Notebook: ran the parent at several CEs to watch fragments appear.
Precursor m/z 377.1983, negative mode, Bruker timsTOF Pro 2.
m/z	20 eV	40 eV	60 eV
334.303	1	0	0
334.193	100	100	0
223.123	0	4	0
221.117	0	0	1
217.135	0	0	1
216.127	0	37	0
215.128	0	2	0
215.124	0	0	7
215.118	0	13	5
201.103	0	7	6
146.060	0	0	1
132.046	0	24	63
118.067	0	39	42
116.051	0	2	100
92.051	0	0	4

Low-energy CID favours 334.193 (C21H24N3O-), whereas high-energy CID favours 116.051 (C8H6N-).
1. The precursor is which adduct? [M-H]-
2. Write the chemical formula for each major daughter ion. 334.193 C21H24N3O-; 216.127 C13H16N2O-; 215.118 C13H15N2O-; 132.046 C8H6NO-; 118.067 C8H8N-; 116.051 C8H6N-
3. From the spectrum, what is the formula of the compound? C22H26N4O2
4. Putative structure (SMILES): O=C(N)N1CCC(C(=O)Nc2ccccc2CN2CCc3ccccc32)CC1
